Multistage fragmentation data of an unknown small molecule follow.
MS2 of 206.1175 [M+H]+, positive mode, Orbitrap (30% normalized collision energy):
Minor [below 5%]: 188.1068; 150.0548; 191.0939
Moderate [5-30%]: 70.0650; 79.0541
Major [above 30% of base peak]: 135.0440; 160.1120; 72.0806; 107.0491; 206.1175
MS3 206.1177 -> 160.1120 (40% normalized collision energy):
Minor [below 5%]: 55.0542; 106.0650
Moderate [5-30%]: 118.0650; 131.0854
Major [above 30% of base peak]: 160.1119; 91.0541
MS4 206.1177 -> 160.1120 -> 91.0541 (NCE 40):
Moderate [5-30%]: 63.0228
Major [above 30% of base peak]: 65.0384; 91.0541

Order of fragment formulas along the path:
C12H16NO2+ -(CH2O2)-> C11H14N+ -(C4H7N)-> C7H7+
1. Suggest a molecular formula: C12H15NO2
2. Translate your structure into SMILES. O=C(O)C(c1ccccc1)N1CCCC1
